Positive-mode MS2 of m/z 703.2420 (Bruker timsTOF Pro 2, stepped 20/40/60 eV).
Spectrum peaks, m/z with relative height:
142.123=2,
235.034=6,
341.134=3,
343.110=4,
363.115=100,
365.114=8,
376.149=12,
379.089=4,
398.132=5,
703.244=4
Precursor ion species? [2M+Na]+. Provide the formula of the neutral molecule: C16H21FN2O3S. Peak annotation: 363.115 C16H21FN2NaO3S+. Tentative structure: CS(C)(=O)=NC(=O)c1ccc(NC(=O)C2CCC(F)CC2)cc1.
